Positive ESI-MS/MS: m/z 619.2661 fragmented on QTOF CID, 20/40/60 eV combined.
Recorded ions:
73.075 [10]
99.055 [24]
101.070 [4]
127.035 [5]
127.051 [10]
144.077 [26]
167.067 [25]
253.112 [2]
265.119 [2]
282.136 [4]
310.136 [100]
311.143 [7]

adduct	[2M+H]+
neutral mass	309.1289
precursor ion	C30H35F4N6O4+
fragments	310.136 C15H18F2N3O2+, 167.067 C10H9F2+, 144.077 C5H10N3O2+, 99.055 C4H7N2O+, 73.075 C3H9N2+
formula	C15H17F2N3O2
rdbe	8
groups	lactam; urea; benzene ring; piperazine; aryl fluoride
smiles	O=C1CN(C(=O)NCC2(c3ccc(F)cc3F)CC2)CCN1
